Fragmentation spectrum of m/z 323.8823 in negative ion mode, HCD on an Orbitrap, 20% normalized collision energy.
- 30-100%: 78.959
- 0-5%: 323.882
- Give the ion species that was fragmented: [M-H]-
- Which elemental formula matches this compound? C8H6BrClNO4P
- Identify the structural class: Phosphate esters
- Assigned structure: O=P(O)(O)Oc1c[nH]c2ccc(Br)c(Cl)c12
